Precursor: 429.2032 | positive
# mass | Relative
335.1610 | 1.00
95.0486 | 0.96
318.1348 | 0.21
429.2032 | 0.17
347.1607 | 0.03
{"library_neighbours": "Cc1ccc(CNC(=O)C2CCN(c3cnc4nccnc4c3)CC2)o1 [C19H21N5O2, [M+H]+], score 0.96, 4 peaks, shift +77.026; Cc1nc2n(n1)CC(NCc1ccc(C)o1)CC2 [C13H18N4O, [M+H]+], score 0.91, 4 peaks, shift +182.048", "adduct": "[M+H]+", "neutral_mass": "428.1961", "candidate_formulas": "C16H25F5N6O2 (0.0 ppm), C24H24N6O2 (-0.4 ppm), C20H33Cl2F3N2 (-3.2 ppm), C15H32N4O8S (+4.3 ppm); 69 CHNOPSFCl formulas within 5 ppm", "formula": "C24H24N6O2", "fragments": "335.1610 C18H19N6O+, 318.1348 C18H16N5O+, 95.0486 C6H7O+", "smiles": "Cc1cc(-c2cc3c4nnc(CCC(=O)NCc5ccc(C)o5)n4ccn3n2)ccc1C", "instrument": "Orbitrap ID-X", "collision_energy": "NCE 20%"}
